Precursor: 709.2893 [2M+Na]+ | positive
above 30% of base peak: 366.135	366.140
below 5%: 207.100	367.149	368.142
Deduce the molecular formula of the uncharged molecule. C16H20F3N3O2
Which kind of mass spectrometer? Bruker timsTOF Pro 2
Energy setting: 40 eV
Collision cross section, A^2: 258.7
